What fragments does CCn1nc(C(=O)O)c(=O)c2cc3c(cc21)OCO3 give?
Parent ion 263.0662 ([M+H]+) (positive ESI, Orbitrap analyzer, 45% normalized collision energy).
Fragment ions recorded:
strong (>30%): 189.0297 [C9H5N2O3+] 207.0405 [C9H7N2O4+] 217.0612 [C11H9N2O3+] 235.0719 [C11H11N2O4+]
medium (5-30%): 161.0347 [C8H5N2O2+] 263.0670 [C12H11N2O5+]
weak (<5%): 131.0604 132.0443 133.0283 133.0760 134.0236 149.0710 189.0660 [C10H9N2O2+]
